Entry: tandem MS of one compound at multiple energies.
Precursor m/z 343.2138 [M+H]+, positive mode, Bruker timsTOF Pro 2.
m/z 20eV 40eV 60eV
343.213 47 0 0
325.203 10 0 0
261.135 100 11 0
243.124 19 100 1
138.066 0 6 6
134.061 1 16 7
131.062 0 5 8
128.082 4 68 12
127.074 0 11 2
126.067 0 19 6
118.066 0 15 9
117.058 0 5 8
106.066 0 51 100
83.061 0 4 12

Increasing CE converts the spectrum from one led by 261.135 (C13H17N4O2+) to one led by 106.066 (C7H8N+).
{"fragments": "325.203 C19H25N4O+, 261.135 C13H17N4O2+, 243.124 C13H15N4O+, 134.061 C8H8NO+, 128.082 C5H10N3O+, 126.067 C5H8N3O+, 118.066 C8H8N+, 106.066 C7H8N+", "formula": "C19H26N4O2", "smiles": "C(=O)(CCc1ccncc1)Nc1c(C)n(C)n(C2CCCCC2)c1=O"}
